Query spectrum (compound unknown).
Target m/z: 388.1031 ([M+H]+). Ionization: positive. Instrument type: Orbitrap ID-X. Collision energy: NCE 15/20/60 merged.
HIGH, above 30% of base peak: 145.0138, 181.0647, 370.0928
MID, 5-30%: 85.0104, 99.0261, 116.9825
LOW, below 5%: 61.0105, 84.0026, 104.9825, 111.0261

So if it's [M+H]+, the molecule itself is 388.1031 - 1.0073 = 387.0958 Da.
Filtering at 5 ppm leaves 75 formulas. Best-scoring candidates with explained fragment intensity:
C10H19F2N7O3S2 -0.2 ppm, 100%
C20H21NO3S2 -1.2 ppm, 100%
C11H23FN5O3PS2 -1.5 ppm, 100%
C12H23ClFN5O2S2 -1.9 ppm, 100%
Tie-break: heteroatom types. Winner C20H21NO3S2 (-1.2 ppm, RDBE 11); runner-up C10H19F2N7O3S2 needs more element kinds.
Going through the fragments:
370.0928 C20H20NO2S2+, loss of water (H2O)
181.0647 C13H9O+, loss of C7H13NO2S2
145.0138 C6H9S2+, loss of C14H13NO3
116.9825 C4H5S2+, loss of C16H17NO3
99.0261 C5H7S+, loss of C15H15NO3S
These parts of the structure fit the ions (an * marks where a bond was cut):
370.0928 *C1(CNC(=O)C2c3ccccc3Oc3ccccc32)CSCCSC1
181.0647 *C1c2ccccc2Oc2ccccc21
145.0138 *CC1(*)CSCCSC1
116.9825 *CSCCSC*
Our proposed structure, O=C(NCC1(O)CSCCSC1)C1c2ccccc2Oc2ccccc21, matches the formula C20H21NO3S2.
